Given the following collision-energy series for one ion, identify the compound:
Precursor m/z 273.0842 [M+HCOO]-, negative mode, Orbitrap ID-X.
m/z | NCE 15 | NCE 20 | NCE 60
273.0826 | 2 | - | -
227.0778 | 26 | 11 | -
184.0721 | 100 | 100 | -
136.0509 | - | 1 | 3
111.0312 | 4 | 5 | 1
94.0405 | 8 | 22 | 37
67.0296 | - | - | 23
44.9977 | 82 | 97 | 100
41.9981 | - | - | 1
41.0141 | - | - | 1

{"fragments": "227.0778 C8H11N4O4-, 184.0721 C7H10N3O3-, 94.0405 C4H4N3-", "formula": "C8H12N4O4", "name": "Decitabine", "smiles": "Nc1ncn(C2CC(O)C(CO)O2)c(=O)n1"}
